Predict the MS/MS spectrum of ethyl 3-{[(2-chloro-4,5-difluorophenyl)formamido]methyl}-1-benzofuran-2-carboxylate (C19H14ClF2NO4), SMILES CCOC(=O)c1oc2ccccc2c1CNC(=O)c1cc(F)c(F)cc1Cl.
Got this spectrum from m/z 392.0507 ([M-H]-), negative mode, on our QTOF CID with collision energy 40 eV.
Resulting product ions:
minor, 0-5%:
129.071	144.044 [C9H6NO-]	170.024 [C10H4NO2-]	171.031	303.017
moderate, 5-30%:
145.028 [C9H5O2-]	145.063	145.067	146.981 [C6H2ClF2-]	172.039 [C10H6NO2-]	199.025	200.035 [C11H6NO3-]	244.060 [C13H10NO4-]	266.042 [C16H6F2NO-]
major, 30-100%:
117.034 [C8H5O-]	142.030 [C9H4NO-]	189.056 [C11H9O3-]	302.019 [C16H7ClF2NO-]
